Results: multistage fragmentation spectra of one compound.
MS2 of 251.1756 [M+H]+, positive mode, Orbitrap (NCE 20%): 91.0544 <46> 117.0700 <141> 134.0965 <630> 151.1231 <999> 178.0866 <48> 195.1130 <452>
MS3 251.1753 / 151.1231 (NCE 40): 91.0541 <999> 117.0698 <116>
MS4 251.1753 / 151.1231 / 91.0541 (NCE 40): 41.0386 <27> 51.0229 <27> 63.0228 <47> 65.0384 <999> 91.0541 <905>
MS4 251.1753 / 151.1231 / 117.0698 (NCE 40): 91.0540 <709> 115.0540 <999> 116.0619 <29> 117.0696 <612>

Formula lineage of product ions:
C14H23N2O2+, minus C5H8O2 gives C9H15N2+, minus C2H8N2 gives C7H7+
C14H23N2O2+, minus C5H8O2 gives C9H15N2+, minus H6N2 gives C9H9+
formula: C14H22N2O2
class: Benzenoids > Benzene and substituted derivatives > Phenethylamines
smiles: C(N)C(Cc1ccccc1)NC(=O)OC(C)(C)C
